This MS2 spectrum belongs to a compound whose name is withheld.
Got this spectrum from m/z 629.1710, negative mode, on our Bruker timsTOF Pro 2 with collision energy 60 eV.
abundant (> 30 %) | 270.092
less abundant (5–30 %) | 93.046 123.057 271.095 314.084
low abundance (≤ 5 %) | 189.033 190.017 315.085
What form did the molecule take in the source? [2M-H]-. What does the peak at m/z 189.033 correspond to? C6H9N2O3S-. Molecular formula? C12H17N3O5S. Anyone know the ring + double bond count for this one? 6. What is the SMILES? O=C(O)C1CCCN(S(=O)(=O)c2cnn3c2OCCC3)C1.
